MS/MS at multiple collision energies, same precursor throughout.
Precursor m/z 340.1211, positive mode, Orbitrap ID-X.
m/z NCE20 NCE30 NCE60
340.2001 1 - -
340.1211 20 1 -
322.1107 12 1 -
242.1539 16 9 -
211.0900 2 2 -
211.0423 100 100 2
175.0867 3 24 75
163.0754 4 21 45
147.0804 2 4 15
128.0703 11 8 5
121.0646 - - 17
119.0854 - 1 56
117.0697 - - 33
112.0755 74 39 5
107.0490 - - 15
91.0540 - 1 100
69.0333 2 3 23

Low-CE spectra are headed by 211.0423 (C10H11O3S+); high-CE spectra are headed by 91.0540 (C7H7+).
ADDUCT: [M+H]+
FORMULA: C16H21NO5S
SMILES: CC1C(C(=O)O)CCN1S(=O)(=O)c1ccc2c(c1)CC(C)(C)O2
